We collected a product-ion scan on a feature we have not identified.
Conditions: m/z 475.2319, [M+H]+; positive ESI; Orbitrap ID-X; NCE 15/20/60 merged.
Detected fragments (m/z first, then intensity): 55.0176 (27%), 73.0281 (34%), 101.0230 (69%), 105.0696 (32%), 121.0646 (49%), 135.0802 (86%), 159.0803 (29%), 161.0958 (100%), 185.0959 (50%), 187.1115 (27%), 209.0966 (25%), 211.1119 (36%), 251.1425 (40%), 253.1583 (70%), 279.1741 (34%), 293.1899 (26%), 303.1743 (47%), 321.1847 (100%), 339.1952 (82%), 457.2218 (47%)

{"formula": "C26H34O8", "smiles": "CC1CC2C(C(O)CC3(C)C2CCC3(O)C(=O)COC(=O)CCC(=O)O)C2(C)C=CC(=O)C=C12", "name": "Methylprednisolone hemisuccinate"}
